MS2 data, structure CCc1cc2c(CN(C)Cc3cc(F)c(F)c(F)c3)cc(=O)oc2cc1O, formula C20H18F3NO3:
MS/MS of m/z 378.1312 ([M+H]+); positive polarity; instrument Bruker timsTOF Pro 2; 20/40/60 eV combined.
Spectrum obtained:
• m/z=125.020, I=6 = C7H3F2+
• m/z=145.027, I=100 = C7H4F3+
• m/z=161.060, I=2 = C10H9O2+
• m/z=163.074, I=3 = C10H11O2+
• m/z=175.073, I=3
• m/z=176.080, I=3
• m/z=232.097, I=2 = C13H14NO3+
• m/z=233.105, I=9 = C13H15NO3+
• m/z=319.095, I=2
• m/z=321.110, I=4
• m/z=378.132, I=42 = C20H19F3NO3+
Ion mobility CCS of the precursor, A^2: 185.5
